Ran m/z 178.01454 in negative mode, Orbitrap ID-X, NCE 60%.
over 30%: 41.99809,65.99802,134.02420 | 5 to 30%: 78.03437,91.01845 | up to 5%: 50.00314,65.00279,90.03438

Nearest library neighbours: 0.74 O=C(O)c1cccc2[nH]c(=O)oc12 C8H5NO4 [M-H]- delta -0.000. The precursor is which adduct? [M-H]-. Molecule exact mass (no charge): 179.0219. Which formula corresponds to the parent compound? C8H5NO4. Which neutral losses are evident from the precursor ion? CO2 (carbon dioxide) to 134.02420. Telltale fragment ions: 41.99809 = cyanate. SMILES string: O=C(O)c1ccc2[nH]c(=O)oc2c1.
